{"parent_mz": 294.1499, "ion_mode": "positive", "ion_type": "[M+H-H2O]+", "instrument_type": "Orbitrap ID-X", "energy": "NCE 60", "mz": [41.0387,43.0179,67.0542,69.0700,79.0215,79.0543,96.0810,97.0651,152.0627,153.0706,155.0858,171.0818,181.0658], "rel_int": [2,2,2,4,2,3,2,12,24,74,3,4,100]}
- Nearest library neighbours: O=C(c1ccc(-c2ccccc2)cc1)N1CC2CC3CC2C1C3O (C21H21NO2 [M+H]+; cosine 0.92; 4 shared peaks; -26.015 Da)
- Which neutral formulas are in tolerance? C13H27Cl2N3O (+0.2 ppm), C16H22FNO4 (-0.3 ppm), C12H21N7OS (+1.2 ppm), C19H21NO3 (+3.4 ppm), C9H19F2N7O3 (+4.6 ppm); 16 CHNOPSFCl formulas within 5 ppm
- Molecular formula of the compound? C19H21NO3
- Note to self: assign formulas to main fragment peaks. 181.0658 C13H9O+; 153.0706 C12H9+; 152.0627 C12H8+; 97.0651 C6H9O+; 69.0700 C5H9+
- Assigned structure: O=C(NCC1(O)CCOCC1)c1ccc(-c2ccccc2)cc1
